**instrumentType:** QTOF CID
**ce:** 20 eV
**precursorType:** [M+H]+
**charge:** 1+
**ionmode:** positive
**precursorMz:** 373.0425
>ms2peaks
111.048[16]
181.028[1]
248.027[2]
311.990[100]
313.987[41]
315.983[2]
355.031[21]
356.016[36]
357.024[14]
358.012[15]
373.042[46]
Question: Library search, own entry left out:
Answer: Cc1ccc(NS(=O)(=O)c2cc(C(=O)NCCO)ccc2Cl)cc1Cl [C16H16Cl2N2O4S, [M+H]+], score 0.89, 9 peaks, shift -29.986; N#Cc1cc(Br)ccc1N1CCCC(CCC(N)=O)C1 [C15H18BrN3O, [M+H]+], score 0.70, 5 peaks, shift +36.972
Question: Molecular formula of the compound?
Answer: C15H14ClFN2O4S
Question: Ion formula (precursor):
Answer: C15H15ClFN2O4S+
Question: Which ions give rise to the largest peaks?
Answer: 356.016 C15H12ClFNO4S+, 355.031 C15H13ClFN2O3S+, 311.990 C13H8ClFNO3S+
Question: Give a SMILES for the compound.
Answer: O=C(NCCO)c1ccc(Cl)c(S(=O)(=O)Nc2ccc(F)cc2)c1
